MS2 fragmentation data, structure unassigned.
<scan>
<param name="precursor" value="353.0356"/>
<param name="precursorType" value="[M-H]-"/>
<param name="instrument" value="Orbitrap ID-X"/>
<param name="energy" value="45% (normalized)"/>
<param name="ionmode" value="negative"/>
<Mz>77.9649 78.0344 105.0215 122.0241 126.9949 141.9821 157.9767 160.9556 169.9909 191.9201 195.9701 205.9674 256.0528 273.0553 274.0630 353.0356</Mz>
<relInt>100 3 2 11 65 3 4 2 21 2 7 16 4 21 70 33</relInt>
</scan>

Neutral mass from [M-H]-: 353.0356 + 1.0073 = 354.0429 Da.
Tolerance 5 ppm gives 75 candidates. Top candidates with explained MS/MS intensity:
C11H13F3N4O2S2 -0.9 ppm, 97%
C10H16Cl2N6O2S -1.1 ppm, 99%
C13H11FN4O5S -1.5 ppm, 97%
C12H17F2N2O2PS2 -2.4 ppm, 98%
C15H15ClN2O4S -3.5 ppm, 99%
C15H15ClN2O4S and C10H16Cl2N6O2S tie on the fragments. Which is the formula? C15H15ClN2O4S (-3.5 ppm, RDBE 9).
Explaining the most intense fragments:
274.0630 C15H13ClNO2-, loss of HNO2S
273.0553 C15H12ClNO2-, loss of H2NO2S
205.9674 C6H5ClNO3S-, loss of C9H9NO
195.9701 C7H2NO4S-, loss of C8H12ClN
169.9909 C6H4NO3S-, loss of C9H10ClNO
126.9949 C6H4ClO-, loss of C9H10N2O3S
77.9649 NO2S-, loss of C15H14ClNO2
The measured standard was Xipamide (C15H15ClN2O4S), SMILES Cc1cccc(C)c1NC(=O)c1cc(S(N)(=O)=O)c(Cl)cc1O.
